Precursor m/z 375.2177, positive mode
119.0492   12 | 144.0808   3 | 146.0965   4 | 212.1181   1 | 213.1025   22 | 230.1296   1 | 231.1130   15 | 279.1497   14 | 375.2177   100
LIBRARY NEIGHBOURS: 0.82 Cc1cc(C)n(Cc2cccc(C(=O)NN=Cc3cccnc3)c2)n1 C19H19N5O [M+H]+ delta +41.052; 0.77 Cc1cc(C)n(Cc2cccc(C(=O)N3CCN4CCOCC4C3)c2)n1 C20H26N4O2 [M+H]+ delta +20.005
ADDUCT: [M+H]+
FORMULA: C23H26N4O
RDBE: 13
NAME: (3S,4R)-1-{3-[(3,5-dimethyl-1H-pyrazol-1-yl)methyl]benzoyl}-4-phenylpyrrolidin-3-amine
SMILES: Cc1cc(C)n(Cc2cccc(C(=O)N3CC(N)C(c4ccccc4)C3)c2)n1
INSTRUMENT: Orbitrap ID-X
COLLISION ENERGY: NCE 20
